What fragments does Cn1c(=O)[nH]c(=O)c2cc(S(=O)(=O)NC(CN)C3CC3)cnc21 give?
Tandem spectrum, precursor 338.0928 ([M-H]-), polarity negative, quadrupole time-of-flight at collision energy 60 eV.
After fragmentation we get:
{"mz_array": [119.0241, 124.9935, 133.0404, 150.9979, 176.0469, 177.0171, 179.9872, 192.0426],
 "intensity_array": [22, 39, 76, 31, 100, 23, 45, 21],
 "assignment": ["", "", "", "", "C8H6N3O2-", "", "C6H2N3O2S-", ""]}
